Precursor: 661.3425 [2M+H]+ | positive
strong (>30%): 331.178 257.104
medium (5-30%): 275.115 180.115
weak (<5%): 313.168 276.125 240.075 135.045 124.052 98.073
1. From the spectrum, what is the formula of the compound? C17H22N4O3
2. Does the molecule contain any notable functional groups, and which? carboxylic acid, urea, benzene ring, pyrazole
3. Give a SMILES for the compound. CCC(C)n1ncc(NC(=O)NCc2cccc(C(=O)O)c2)c1C
4. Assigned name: 3-[({[1-(butan-2-yl)-5-methyl-1H-pyrazol-4-yl]carbamoyl}amino)methyl]benzoic acid
5. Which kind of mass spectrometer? Bruker timsTOF Pro 2
6. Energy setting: 20/40/60 eV combined
7. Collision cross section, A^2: 255.0
